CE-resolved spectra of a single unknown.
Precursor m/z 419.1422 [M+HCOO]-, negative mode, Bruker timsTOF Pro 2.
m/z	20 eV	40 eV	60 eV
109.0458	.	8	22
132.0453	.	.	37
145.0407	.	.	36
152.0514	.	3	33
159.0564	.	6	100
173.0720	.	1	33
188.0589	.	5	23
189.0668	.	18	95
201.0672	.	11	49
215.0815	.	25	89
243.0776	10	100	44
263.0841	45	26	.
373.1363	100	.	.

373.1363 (C20H19F2N2O3-) is most intense at low collision energy but is overtaken by 159.0564 (C9H7N2O-) at high collision energy.
1. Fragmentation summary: 373.1363 C20H19F2N2O3-; 263.0841 C13H12FN2O3-; 243.0776 C13H11N2O3-; 215.0815 C12H11N2O2-; 201.0672 C11H9N2O2-; 189.0668 C10H9N2O2-; 173.0720 C10H9N2O-; 159.0564 C9H7N2O-
2. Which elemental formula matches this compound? C20H20F2N2O3
3. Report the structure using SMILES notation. CC(=O)Nc1ccc(F)c(C(=O)N2CCC(O)(Cc3ccc(F)cc3)C2)c1
